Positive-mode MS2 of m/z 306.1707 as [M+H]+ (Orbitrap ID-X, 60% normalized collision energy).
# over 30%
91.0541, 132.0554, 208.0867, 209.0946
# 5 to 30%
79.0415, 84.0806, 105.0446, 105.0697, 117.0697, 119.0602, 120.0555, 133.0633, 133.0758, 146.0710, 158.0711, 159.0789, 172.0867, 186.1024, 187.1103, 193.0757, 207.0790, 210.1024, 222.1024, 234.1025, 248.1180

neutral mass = 305.1640
formula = C18H19N5
groups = benzene ring, pyridine, piperidine
smiles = c1(N2CCCCC2)cccc(-n2cc(-c3ccccc3)nn2)n1
